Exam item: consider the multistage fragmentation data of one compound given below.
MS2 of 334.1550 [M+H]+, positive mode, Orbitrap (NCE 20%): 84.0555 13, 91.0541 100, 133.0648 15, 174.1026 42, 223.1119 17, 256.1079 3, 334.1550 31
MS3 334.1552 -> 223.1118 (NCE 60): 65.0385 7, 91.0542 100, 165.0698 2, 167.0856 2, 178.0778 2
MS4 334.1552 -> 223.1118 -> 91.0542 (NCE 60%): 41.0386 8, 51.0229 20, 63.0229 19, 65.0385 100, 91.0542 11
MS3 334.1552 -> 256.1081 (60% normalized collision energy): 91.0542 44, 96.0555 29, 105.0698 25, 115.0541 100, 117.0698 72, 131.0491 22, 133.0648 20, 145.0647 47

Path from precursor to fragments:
C20H20N3O2+ -(C6H6)-> C14H14N3O2+
{"formula": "C20H19N3O2", "smiles": "O=C(Nc1cnn(Cc2ccccc2)c1)C1CCOc2ccccc21"}
